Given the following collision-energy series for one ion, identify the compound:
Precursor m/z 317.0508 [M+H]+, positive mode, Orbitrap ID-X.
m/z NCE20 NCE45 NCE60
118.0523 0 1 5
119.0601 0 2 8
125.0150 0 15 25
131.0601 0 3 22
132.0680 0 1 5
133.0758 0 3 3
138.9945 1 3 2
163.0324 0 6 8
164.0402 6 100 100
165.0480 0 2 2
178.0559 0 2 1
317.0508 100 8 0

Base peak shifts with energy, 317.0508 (C16H14ClN2OS+) first, then 164.0402 (C8H8N2S+) at the top of the ramp.
- What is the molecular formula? C16H13ClN2OS
- Give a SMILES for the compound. Cn1c(SCC(=O)c2ccc(Cl)cc2)nc2ccccc21
- Compound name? 1-(4-chlorophenyl)-2-[(1-methyl-1H-benzimidazol-2-yl)sulfanyl]ethanone
